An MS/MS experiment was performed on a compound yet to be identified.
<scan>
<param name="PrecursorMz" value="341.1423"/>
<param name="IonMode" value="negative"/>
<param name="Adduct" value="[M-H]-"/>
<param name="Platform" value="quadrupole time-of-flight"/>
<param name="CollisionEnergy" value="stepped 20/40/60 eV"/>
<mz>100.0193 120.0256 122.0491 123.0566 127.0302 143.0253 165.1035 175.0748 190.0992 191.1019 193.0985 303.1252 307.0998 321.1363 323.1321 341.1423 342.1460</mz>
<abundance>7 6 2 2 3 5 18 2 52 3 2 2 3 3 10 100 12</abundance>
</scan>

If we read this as [M-H]-, the neutral should be 341.1423 + 1.0073 = 342.1496 Da.
53 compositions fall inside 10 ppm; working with C18H19FN4O2 (+1.1 ppm; RDBE 11).
Subformula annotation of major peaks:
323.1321 C18H16FN4O-, loss of water (H2O)
307.0998 C17H12FN4O-, loss of CH6O
190.0992 C10H12N3O-, loss of C8H6FNO
165.1035 C9H13N2O-, loss of C9H5FN2O
120.0256 C7H3FN-, loss of C11H15N3O2
100.0193 C7H2N-, loss of C11H16FN3O2
Structural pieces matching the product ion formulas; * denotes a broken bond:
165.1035 *c1c(C)nc(C(C)(C)C)[nH]c1=O
120.0256 *c1ccc(C#N)cc1F
100.0193 *c1ccc(C#N)cc1*
Compound: Cc1nc(C(C)(C)C)[nH]c(=O)c1C(=O)NCc1ccc(C#N)cc1F; Formula: C18H19FN4O2
